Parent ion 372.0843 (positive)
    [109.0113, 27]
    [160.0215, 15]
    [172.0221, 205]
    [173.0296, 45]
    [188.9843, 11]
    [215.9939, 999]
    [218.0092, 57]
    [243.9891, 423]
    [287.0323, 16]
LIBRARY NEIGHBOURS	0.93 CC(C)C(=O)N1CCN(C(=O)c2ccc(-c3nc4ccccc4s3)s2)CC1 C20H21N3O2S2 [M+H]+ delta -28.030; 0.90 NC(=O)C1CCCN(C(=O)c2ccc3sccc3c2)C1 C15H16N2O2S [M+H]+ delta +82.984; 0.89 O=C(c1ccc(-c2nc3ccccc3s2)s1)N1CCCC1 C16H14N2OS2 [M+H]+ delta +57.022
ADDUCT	[M+H]+
CANDIDATE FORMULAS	C18H17N3O2S2 (+2.2 ppm), C17H13N3O7 (+4.5 ppm), C13H15FN5O5P (-6.6 ppm), C14H13N9S2 (+9.4 ppm); 138 CHNOPSFCl formulas within 10 ppm
FORMULA	C18H17N3O2S2
FRAGMENTS	243.9891 C12H6NOS2+; 218.0092 C11H8NS2+; 215.9939 C11H6NS2+; 173.0296 C10H7NS+
SMILES	CC1(C)C(=O)NCCN1C(=O)c1ccc(-c2nc3ccccc3s2)s1
NAME	4-[5-(1,3-benzothiazol-2-yl)thiophene-2-carbonyl]-3,3-dimethylpiperazin-2-one
INSTRUMENT	Bruker timsTOF Pro 2
COLLISION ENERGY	60 eV
CCS	191.4
